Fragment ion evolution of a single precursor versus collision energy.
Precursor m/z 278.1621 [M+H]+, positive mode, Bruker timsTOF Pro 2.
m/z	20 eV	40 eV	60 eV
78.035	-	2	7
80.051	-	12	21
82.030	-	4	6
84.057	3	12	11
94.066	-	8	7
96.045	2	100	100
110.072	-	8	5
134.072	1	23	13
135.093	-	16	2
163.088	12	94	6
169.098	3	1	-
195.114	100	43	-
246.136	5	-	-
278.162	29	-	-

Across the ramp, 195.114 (C10H15N2O2+) is the base peak at the low end and 96.045 (C5H6NO+) at the high end.
FRAGMENTS: 195.114 C10H15N2O2+; 163.088 C9H11N2O+; 135.093 C8H11N2+; 134.072 C7H8N3+; 96.045 C5H6NO+; 84.057 C3H6N3+; 80.051 C5H6N+
FORMULA: C13H19N5O2
SMILES: COC1CC(c2nc(C)n[nH]2)N(Cc2cc(C)no2)C1
